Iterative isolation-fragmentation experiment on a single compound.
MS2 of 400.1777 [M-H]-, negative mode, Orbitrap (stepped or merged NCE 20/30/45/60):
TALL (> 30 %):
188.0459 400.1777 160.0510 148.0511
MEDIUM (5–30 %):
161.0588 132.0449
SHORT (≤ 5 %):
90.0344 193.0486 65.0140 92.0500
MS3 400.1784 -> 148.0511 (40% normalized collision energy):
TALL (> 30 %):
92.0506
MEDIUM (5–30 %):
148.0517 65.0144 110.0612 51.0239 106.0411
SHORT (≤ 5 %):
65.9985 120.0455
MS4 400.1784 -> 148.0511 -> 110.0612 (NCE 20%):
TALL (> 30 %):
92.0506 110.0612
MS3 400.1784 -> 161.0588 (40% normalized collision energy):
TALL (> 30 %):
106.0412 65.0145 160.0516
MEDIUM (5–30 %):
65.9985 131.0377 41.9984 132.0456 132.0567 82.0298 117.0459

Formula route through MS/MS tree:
C23H22N5O2- -(C16H16N2O)-> C7H6N3O-
C23H22N5O2- -(C15H15N2O)-> C8H7N3O-
Formula	C23H23N5O2
Smiles	Cc1nc2cc[nH]n2c(=O)c1CC(=O)N(Cc1ccccc1)C(C)c1ccccn1
